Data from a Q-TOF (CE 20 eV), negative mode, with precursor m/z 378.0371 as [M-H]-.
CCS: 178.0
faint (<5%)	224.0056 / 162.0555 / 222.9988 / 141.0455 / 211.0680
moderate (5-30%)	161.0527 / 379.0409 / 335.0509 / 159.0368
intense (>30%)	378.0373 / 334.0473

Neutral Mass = 379.0438
Formula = C16H11F2N3O4S
Fragments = 334.0473 C15H10F2N3O2S-, 159.0368 C9H4FN2-
Smiles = O=C(O)c1cc(F)ccc1NS(=O)(=O)c1cnn(-c2ccccc2F)c1
